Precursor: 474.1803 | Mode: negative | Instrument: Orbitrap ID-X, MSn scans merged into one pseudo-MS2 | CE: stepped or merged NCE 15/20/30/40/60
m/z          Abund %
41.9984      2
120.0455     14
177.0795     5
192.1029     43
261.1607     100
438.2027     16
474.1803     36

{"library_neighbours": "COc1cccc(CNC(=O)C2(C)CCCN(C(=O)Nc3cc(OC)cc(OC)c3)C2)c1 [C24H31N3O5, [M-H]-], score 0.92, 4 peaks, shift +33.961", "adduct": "[M+Cl]-", "neutral_mass": "439.2107", "formula": "C24H29N3O5", "fragments": "438.2027 C24H28N3O5-; 261.1607 C15H21N2O2-; 192.1029 C11H14NO2-", "neutral_losses": "ClH (hydrogen chloride) to 438.2027", "diagnostic_ions": "41.9984 = cyanate", "name": "N1-(2,3-DIHYDRO-1,4-BENZODIOXIN-6-YL)-N3-[(3-METHOXYPHENYL)METHYL]-3-METHYLPIPERIDINE-1,3-DICARBOXAMIDE", "smiles": "COc1cccc(CNC(=O)C2(C)CCCN(C(=O)Nc3ccc4c(c3)OCCO4)C2)c1"}
